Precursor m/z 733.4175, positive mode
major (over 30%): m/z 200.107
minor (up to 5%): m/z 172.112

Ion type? [2M+H]+. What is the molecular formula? C21H26N4O2. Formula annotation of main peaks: 200.107 C13H14NO+. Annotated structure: Cc1nc(C2CCCCN2C(=O)c2cccc3c2ccn3CC(C)C)no1. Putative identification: 4-[2-(5-methyl-1,2,4-oxadiazol-3-yl)piperidine-1-carbonyl]-1-(2-methylpropyl)-1H-indole. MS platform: Bruker timsTOF Pro 2. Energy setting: 60 eV. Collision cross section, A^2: 263.6.
